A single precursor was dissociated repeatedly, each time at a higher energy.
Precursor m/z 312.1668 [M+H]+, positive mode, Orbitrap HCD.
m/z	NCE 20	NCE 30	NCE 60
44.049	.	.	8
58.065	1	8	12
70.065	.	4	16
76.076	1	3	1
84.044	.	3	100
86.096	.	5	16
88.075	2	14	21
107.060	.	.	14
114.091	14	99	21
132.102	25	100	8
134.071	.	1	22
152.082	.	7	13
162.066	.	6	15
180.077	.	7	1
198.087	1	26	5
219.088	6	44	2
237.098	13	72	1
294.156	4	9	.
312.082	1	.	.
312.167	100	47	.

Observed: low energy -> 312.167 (C13H22N5O4+) base peak; high energy -> 84.044 (C4H6NO+) base peak.
Question: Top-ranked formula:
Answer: C13H21N5O4
Question: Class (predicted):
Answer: Organoheterocyclic compounds > Imidazopyrimidines > Purines and purine derivatives
Question: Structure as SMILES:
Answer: CN(CCO)CC(O)Cn1cnc2c1c(=O)n(C)c(=O)n2C
Question: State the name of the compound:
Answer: Xanthinol
